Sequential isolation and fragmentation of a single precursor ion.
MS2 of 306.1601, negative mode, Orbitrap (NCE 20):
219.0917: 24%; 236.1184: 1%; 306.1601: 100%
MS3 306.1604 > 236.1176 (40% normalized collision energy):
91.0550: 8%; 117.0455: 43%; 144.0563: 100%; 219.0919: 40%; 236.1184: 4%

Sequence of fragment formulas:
C19H20N3O- -(C4H6O)-> C15H14N3-
Q: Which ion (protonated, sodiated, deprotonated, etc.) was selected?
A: [M-H]-
Q: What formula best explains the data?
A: C19H21N3O
Q: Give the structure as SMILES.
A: CC(C)C(=O)NC(Cc1ccccc1)c1nc2ccccc2[nH]1
